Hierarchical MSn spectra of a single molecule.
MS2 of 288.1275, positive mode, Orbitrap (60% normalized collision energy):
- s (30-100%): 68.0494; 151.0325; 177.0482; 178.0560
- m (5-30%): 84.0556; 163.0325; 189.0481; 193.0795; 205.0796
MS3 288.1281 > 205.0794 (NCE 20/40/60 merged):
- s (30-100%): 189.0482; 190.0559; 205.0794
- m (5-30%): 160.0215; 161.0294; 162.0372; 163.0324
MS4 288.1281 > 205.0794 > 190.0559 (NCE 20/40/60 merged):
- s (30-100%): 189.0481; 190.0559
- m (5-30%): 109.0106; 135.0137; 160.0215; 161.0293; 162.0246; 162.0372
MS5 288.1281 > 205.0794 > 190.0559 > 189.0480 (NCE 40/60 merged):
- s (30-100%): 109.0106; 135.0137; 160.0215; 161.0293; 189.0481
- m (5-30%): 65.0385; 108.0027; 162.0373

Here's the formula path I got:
C14H18N5S+ -(C3H5N3)-> C11H13N2S+ -(CH3)-> C10H10N2S+ -(H)-> C10H9N2S+
{"adduct": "[M+H]+", "formula": "C14H17N5S", "smiles": "CC(C)c1nc2ccc(NCc3cnnn3C)cc2s1"}
